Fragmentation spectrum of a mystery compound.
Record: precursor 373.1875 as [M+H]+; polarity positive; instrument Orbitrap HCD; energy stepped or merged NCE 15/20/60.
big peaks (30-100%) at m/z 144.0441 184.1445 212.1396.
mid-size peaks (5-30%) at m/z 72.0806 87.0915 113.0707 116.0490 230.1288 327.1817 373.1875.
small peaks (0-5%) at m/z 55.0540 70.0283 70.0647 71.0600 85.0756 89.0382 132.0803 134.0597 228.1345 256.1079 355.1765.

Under [M+H]+, neutral M equals 373.1875 - 1.0073 = 372.1802 Da.
Q: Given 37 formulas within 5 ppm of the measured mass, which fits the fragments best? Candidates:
C12H24N10O2S -0.6 ppm, 91%
C19H24N4O4 +1.3 ppm, 100%
C17H26F2N4OS +1.8 ppm, 76%
C11H28N6O6S +3.0 ppm, 76%
C13H25N8O3P +4.0 ppm, 100%
Coverage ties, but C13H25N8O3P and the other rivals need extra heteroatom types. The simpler C19H24N4O4 is right (+1.3 ppm; RDBE 10).
Diagnostic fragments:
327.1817 C18H23N4O2+, loss of formic acid (or H2O + CO) (CH2O2)
230.1288 C13H16N3O+, loss of C6H9NO3
212.1396 C10H18N3O2+, loss of C9H7NO2
184.1445 C9H18N3O+, loss of C10H7NO3
144.0441 C9H6NO+, loss of C10H19N3O3
113.0707 C5H9N2O+, loss of C14H16N2O3
87.0915 C4H11N2+, loss of C15H14N2O4
Cleavage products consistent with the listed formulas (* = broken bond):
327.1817 *C(NC(=O)N1CCN(C(=O)c2cc3ccccc3[nH]2)CC1)C(C)C
230.1288 *N1CCN(C(=O)c2cc3ccccc3[nH]2)CC1
184.1445 *C(NC(=O)N1CCN(*)CC1)C(C)C
144.0441 *C(=O)c1cc2ccccc2[nH]1
In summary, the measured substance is c1ccc2cc(C(=O)N3CCN(C(=O)NC(C(=O)O)C(C)C)CC3)[nH]c2c1, of composition C19H24N4O4.
